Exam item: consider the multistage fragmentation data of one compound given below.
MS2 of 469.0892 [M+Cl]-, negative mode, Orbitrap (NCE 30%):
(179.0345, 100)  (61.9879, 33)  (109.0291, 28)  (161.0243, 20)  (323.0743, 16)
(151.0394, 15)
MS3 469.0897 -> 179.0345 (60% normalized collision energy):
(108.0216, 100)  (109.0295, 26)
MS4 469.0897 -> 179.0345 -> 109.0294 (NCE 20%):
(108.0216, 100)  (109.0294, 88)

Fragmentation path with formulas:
C21H22ClO10- -(C12H15ClO6)-> C9H7O4- -(C3H2O2)-> C6H5O2-
Top-ranked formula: C21H22O10
Tentative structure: O=C1C=CC(O)(C=CC(=O)OCC2OC(Oc3ccc(O)cc3)C(O)C(O)C2O)C=C1
What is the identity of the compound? Robustaside D
Organism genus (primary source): Grevillea
